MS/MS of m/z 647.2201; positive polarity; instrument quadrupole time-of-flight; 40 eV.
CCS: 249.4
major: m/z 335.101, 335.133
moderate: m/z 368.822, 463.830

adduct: [2M+Na]+
formula: C14H20N2O4S
